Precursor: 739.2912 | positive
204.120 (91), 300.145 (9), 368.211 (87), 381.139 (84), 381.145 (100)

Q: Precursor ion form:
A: [2M+Na]+
Q: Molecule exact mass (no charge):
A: 358.1504
Q: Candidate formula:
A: C17H21F3N2O3
Q: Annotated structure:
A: CC(=O)N1CCCC(O)(C(=O)NCCc2ccccc2C(F)(F)F)C1
Q: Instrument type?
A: Bruker timsTOF Pro 2
Q: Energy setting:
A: 60 eV
Q: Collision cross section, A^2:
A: 242.9
